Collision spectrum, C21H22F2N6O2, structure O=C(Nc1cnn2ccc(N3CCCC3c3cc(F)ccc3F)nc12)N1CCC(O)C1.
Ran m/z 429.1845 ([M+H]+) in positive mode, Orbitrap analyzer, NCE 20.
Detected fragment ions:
above 30% of base peak: m/z 429.185 [C21H23F2N6O2+] 88.075 [C4H10NO+] 342.116 [C17H14F2N5O+]
5-30%: m/z 114.055 [C5H8NO2+] 70.065 [C4H8N+]
